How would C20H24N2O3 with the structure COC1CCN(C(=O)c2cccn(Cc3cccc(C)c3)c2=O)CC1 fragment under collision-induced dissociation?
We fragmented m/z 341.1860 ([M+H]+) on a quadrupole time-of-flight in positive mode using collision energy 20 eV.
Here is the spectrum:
mz <- c(105.0705, 226.0873, 309.1601, 341.1864)
int <- c(119, 1000, 80, 991)
CCS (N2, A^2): 185.3
